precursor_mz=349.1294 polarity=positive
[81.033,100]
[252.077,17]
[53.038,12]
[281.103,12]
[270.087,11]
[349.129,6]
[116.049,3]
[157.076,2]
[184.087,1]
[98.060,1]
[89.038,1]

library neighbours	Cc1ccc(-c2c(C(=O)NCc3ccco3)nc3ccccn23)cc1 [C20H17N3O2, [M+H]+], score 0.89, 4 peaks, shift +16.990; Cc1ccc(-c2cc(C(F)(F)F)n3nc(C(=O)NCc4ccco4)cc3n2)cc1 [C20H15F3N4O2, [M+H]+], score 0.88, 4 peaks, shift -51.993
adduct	[M+H]+
neutral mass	348.1222
formula	C19H16N4O3
fragments	252.077 C14H10N3O2+; 81.033 C5H5O+; 53.038 C4H5+
smiles	Cc1nn(-c2ccccc2)c2[nH]cc(C(=O)NCc3ccco3)c(=O)c12
instrument	Orbitrap ID-X, MSn scans merged into one pseudo-MS2
collision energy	NCE 20/30/40/60 merged
